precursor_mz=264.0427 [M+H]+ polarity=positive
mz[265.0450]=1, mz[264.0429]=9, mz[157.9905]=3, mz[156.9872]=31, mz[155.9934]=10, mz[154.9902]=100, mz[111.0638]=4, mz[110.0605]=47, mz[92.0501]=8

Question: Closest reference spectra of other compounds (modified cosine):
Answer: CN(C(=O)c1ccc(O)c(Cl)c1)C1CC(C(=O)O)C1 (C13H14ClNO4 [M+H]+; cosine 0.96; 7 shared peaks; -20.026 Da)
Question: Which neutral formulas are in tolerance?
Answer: C13H10ClNO3 (+1.9 ppm), C11H7ClFN5 (-7.5 ppm), C14H5N3O3 (+8.9 ppm), C6H15ClFN3OS2 (+9.6 ppm); 34 CHNOPSFCl formulas within 10 ppm
Question: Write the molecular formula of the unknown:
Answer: C13H10ClNO3
Question: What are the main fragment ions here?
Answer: 154.9902 C7H4ClO2+, 110.0605 C6H8NO+, 92.0501 C6H6N+
Question: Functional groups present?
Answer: ester, phenol, benzene ring, pyridine, aryl chloride
Question: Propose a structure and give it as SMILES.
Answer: n1ccccc1COC(=O)c1ccc(O)c(Cl)c1
Question: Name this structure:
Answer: (pyridin-2-yl)methyl 3-chloro-4-hydroxybenzoate
Question: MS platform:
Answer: Bruker timsTOF Pro 2
Question: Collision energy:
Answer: 20 eV
Question: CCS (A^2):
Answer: 158.0
